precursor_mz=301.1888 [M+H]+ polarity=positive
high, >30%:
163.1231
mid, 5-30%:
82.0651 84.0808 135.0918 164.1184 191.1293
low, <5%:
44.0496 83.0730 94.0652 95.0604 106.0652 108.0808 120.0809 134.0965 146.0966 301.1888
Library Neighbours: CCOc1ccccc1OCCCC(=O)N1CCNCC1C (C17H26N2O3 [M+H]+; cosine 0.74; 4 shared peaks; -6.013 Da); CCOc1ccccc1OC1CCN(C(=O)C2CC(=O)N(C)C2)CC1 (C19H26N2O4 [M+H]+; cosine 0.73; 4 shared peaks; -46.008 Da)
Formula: C14H20N8
Groups: tertiary amine, pyrrolidine
Smiles: c1c(C2CC2)nnn1C1CCN(Cc2nnnn2C2CC2)C1
Instrument: Orbitrap ID-X
Collision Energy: 20% (normalized)
